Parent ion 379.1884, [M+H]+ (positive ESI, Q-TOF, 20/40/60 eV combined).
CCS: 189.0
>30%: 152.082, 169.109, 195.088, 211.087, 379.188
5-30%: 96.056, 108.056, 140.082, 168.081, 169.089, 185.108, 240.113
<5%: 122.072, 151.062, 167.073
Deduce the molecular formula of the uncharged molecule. C20H22N6O2. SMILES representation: O=C(NCc1ccc(-c2ccncc2)cc1)NCc1nnc2n1CCOCC2.
